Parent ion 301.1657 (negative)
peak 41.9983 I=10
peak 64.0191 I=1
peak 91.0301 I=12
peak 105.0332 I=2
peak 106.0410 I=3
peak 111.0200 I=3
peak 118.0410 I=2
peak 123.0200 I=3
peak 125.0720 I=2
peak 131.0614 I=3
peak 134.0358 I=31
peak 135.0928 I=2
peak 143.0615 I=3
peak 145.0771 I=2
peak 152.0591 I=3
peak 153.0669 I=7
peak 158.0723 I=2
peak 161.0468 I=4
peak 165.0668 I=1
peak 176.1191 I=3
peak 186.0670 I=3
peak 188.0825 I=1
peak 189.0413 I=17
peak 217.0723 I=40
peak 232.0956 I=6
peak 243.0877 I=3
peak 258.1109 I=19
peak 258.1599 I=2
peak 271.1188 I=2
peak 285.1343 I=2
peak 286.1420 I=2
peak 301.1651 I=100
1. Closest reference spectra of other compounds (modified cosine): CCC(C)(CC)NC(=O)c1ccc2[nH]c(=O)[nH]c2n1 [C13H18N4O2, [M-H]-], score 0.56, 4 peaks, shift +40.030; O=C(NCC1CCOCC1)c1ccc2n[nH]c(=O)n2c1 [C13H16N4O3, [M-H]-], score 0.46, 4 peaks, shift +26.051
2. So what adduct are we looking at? [M-H]-
3. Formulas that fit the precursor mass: C9H19FN10O (+0.8 ppm), C16H30OS2 (-2.8 ppm), C16H22N4O2 (-4.3 ppm), C16H27FO2S (+4.6 ppm); 10 CHNOPSFCl formulas within 5 ppm
4. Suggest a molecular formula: C16H22N4O2
5. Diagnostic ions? 41.9983 = cyanate
6. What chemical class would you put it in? Organic acids and derivatives > Carboxylic acids and derivatives > Amino acids, peptides, and analogues
7. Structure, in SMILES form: C=CC(C)(C)c1[nH]cnc1C=C1NC(=O)C(C(C)C)NC1=O
8. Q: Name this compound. Aurantiamine
9. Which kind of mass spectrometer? Orbitrap ID-X, MSn scans merged into one pseudo-MS2
10. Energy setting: merged NCE 20/40/45/60
